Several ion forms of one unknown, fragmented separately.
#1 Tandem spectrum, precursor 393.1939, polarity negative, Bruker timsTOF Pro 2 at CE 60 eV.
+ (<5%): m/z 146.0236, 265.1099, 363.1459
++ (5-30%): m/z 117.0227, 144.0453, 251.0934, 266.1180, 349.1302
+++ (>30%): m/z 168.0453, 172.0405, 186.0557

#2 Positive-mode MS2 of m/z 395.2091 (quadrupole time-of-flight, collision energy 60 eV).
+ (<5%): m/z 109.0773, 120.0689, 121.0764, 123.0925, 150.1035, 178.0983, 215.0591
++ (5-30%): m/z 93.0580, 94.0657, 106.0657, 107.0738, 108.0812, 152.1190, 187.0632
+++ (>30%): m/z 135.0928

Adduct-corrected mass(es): 394.2012 from 393.1939 as [M-H]-, 394.2018 from 395.2091 as [M+H]+.
Q: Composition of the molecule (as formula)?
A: C22H26N4O3
Q: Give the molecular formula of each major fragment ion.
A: from the [M+H]+ precursor, 152.1190 C8H14N3+; 135.0928 C8H11N2+; 106.0657 C7H8N+; 94.0657 C6H8N+; 93.0580 C6H7N+
Q: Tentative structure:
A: CCOc1cc2c(c3[nH]c(C(=O)NCc4ccc(N(C)C)nc4)cc13)OC(C)C2
Q: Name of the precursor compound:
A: N-{[6-(dimethylamino)pyridin-3-yl]methyl}-5-ethoxy-2-methyl-2H,3H,8H-furo[3,2-g]indole-7-carboxamide
